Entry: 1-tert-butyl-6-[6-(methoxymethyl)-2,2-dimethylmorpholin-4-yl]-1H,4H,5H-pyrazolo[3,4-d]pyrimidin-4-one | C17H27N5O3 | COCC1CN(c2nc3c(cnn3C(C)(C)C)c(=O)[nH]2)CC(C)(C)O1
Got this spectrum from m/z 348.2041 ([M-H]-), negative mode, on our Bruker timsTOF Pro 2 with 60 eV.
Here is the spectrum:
260.1515/134 <C13H18N5O->, 244.1209/227 <C12H14N5O->, 218.1047/246 <C10H12N5O->, 204.0903/483 <C9H10N5O->, 202.0733/592 <C9H8N5O->, 200.0579/452 <C9H6N5O->, 191.0934/131 <C9H11N4O->, 188.0581/1000 <C8H6N5O->, 187.0500/319, 186.0429/307, 174.0424/310 <C7H4N5O->, 173.0342/139, 162.0425/248 <C6H4N5O->, 151.0264/617, 149.0346/290, 148.0388/140, 135.0313/389 <C5H3N4O->, 134.0241/176, 133.0155/364 <C5HN4O->, 95.0616/342
Ion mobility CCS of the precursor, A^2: 191.5
